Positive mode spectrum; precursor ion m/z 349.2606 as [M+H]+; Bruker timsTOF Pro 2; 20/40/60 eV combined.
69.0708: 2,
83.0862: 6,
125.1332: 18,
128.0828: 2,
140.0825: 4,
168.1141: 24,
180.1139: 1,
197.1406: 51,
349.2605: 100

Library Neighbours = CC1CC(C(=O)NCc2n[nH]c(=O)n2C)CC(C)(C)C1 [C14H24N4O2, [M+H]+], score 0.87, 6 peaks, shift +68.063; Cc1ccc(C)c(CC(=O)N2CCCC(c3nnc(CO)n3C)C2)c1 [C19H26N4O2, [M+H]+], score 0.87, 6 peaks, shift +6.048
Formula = C19H32N4O2
Smiles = CC(C)CC1(C(=O)N2CCCC(c3nnc(CO)n3C)C2)CCCC1
Name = (4-methyl-5-{1-[1-(2-methylpropyl)cyclopentanecarbonyl]piperidin-3-yl}-4H-1,2,4-triazol-3-yl)methanol
